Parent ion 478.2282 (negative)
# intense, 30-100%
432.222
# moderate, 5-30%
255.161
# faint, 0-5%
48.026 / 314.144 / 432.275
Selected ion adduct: [M+HCOO]-
Candidate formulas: C25H31N5S (0.0 ppm), C13H32FN7O8 (+0.8 ppm), C22H32FN5OS (-2.7 ppm), C22H38ClFNO2P (-2.9 ppm), C18H35ClF3N3O3 (-4.4 ppm); 43 CHNOPSFCl formulas within 5 ppm
Molecular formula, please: C25H31N5S
Compound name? 3-[4-METHYL-2-(4-METHYLPIPERAZIN-1-YL)QUINOLIN-6-YL]-1-[2-(3-METHYLPHENYL)ETHYL]THIOUREA
Report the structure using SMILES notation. Cc1cccc(CCNC(=S)Nc2ccc3nc(N4CCN(C)CC4)cc(C)c3c2)c1
MS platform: Orbitrap ID-X
Which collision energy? NCE 15
